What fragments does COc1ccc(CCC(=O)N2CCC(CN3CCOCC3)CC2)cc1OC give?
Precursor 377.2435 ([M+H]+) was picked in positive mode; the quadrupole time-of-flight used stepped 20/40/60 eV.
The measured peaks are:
98.097(651) C6H12N+, 107.050(34) C7H7O+
151.076(399) C9H11O2+, 290.176(67) C17H24NO3+
377.244(999) C21H33N2O4+
